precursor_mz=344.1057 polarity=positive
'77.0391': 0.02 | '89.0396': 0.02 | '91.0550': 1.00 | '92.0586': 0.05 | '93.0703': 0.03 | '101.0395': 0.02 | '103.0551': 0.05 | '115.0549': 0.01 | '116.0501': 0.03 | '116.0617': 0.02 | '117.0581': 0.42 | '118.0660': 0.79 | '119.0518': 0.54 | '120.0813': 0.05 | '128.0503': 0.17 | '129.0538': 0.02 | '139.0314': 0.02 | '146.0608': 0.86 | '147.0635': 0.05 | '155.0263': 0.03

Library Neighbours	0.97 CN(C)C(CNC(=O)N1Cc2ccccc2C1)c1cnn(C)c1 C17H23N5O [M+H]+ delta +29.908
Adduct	[M+H]+
Formula	C19H18ClNO3
Precursor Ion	C19H19ClNO3+
Smiles	CC(CC(=O)N1Cc2ccccc2C1)(C(=O)O)c1ccc(Cl)cc1
Instrument	Bruker timsTOF Pro 2
Collision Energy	60 eV
Ccs	173.8
